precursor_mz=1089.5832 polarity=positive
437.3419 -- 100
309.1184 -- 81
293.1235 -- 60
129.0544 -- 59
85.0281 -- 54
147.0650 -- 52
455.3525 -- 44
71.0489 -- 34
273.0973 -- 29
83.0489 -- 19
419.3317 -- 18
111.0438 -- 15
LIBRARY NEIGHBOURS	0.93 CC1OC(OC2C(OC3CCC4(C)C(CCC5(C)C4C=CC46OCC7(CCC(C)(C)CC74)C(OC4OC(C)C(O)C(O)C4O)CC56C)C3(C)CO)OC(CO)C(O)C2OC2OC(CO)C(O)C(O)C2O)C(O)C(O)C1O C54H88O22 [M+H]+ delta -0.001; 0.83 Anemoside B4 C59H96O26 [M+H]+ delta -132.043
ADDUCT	[M+H]+
FORMULA	C54H88O22
FRAGMENTS	437.3419 C30H45O2+, 309.1184 C12H21O9+, 293.1235 C12H21O8+
SMILES	CC1OC(OC2C(CO)OC(OC3C(O)C(CO)OC(OC4CCC5(C)C(CCC6(C)C5C=CC57OCC8(CCC(C)(C)CC85)C(O)CC67C)C4(C)CO)C3OC3OC(C)C(O)C(O)C3O)C(O)C2O)C(O)C(O)C1O
INSTRUMENT	Orbitrap ID-X
COLLISION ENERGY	stepped or merged NCE 15/20/60
